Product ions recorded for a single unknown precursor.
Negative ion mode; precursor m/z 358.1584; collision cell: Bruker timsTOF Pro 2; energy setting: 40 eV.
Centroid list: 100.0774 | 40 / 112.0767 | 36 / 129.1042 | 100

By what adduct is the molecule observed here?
[M+HCOO]-
Empirical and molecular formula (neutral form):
C15H21F2N3O2
Predicted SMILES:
CC(C)NC(=O)CCNC(=O)NCCc1cccc(F)c1F
